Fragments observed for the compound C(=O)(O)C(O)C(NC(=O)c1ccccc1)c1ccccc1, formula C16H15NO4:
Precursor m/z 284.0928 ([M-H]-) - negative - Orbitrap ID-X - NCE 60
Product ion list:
strong (>30%): 41.998 [CNO-] 72.993 [C2HO3-] 119.050 [C8H7O-]
medium (5-30%): 44.998 [CHO2-] 101.039 [C8H5-] 117.034 [C8H5O-] 120.045 [C7H6NO-] 121.029
